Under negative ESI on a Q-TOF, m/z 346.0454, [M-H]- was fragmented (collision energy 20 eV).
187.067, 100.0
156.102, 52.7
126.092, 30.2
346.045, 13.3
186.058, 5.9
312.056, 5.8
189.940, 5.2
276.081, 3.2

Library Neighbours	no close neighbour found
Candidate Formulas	C15H19Cl2NO2S (+3.8 ppm), C11H6F5N7O (-7.8 ppm), C9H13F3N3O6P (+9.4 ppm); 109 CHNOPSFCl formulas within 10 ppm
Formula	C15H19Cl2NO2S
Fragments	187.067 C8H13NO2S-, 156.102 C8H14NO2-, 126.092 C7H12NO-
Smiles	O=C(CSCc1ccc(Cl)cc1Cl)NC1(CCO)CCC1
Name	2-{[(2,4-dichlorophenyl)methyl]sulfanyl}-N-[1-(2-hydroxyethyl)cyclobutyl]acetamide
